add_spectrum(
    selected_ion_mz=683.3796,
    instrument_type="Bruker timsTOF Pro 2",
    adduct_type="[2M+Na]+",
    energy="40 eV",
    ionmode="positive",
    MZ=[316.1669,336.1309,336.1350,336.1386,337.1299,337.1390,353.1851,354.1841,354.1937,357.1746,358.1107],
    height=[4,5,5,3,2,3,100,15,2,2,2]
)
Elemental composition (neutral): C19H26N2O3.
